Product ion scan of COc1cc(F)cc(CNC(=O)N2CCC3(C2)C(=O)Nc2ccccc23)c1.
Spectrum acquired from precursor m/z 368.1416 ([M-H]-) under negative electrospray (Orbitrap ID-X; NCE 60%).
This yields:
High (above 30% of base peak): [144.0457 [C9H6NO-], 187.0879 [C11H11N2O-]]
Mid (5-30%): [132.0456 [C8H6NO-], 172.0645 [C10H8N2O-]]
Low (below 5%): [131.0378 [C8H5NO-]]
